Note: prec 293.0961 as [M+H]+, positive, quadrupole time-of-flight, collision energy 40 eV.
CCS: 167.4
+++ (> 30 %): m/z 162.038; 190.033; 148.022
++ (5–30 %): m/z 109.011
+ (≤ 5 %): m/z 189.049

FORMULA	C14H16N2O3S
SMILES	c1ccc2nc(CCC(=O)NCCCC(=O)O)sc2c1
